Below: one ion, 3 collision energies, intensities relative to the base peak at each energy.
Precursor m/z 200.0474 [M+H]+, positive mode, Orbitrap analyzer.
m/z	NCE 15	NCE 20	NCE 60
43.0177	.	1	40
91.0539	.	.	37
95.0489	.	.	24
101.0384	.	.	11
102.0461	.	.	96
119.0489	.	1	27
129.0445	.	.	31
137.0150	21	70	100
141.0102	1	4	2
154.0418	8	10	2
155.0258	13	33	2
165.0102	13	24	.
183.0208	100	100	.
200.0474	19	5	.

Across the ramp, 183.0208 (C9H8ClO2+) is the base peak at the low end and 137.0150 (C8H6Cl+) at the high end.
FORMULA: C9H10ClNO2
CLASS: Organic acids and derivatives / Carboxylic acids and derivatives
SMILES: CC(N)(C(=O)O)c1ccccc1Cl
